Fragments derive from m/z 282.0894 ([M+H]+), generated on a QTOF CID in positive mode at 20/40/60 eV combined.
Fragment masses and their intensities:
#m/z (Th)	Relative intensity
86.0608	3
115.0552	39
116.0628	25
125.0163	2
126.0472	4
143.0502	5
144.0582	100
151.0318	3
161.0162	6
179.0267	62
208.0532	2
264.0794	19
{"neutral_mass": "281.0819", "fragments": "264.0794 C14H15ClNO2+; 179.0267 C10H8ClO+; 161.0162 C10H6Cl+; 151.0318 C9H8Cl+; 143.0502 C10H7O+; 126.0472 C10H6+; 116.0628 C9H8+; 115.0552 C9H7+", "formula": "C14H16ClNO3", "groups": "carboxylic acid; amide; benzene ring; aryl chloride", "smiles": "CC(CNC(=O)C1CC1c1ccccc1Cl)C(=O)O"}
